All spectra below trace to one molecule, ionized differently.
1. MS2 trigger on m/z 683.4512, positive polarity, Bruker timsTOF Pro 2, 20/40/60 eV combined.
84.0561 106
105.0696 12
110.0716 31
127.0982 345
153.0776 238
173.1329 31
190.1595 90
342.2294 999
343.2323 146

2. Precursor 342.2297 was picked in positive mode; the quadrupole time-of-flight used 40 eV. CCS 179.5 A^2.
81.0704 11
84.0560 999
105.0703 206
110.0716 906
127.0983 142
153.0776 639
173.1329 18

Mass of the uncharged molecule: 341.2220 from 683.4512 as [2M+H]+, 341.2224 from 342.2297 as [M+H]+.
FORMULA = C19H27N5O
FRAGMENTS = from the [2M+H]+ precursor, 342.2294 C19H28N5O+; 190.1595 C13H20N+; 153.0776 C6H9N4O+; 127.0982 C5H11N4+; 84.0561 C3H6N3+
SMILES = Cc1cccc(C2(CNC(=O)NC(C)c3nncn3C)CCCC2)c1
NAME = 1-[1-(4-methyl-4H-1,2,4-triazol-3-yl)ethyl]-3-{[1-(3-methylphenyl)cyclopentyl]methyl}urea
